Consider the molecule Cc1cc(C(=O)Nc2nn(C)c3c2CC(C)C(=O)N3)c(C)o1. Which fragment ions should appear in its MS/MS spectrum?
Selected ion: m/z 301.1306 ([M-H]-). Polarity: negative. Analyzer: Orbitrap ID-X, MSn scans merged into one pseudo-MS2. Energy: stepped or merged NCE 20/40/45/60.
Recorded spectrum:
41.9984 9% = CNO-;
72.0454 13% = C3H6NO-;
108.0442 100% = C4H4N4-;
123.0676 31% = C5H7N4-;
135.0564 10% = C7H7N2O-;
164.0702 12% = C7H8N4O-;
179.0935 52% = C8H11N4O-;
243.0885 8% = C12H11N4O2-;
259.1196 39% = C13H15N4O2-;
271.0834 8% = C13H11N4O3-;
286.1068 56% = C14H14N4O3-;
301.1304 37% = C15H17N4O3-
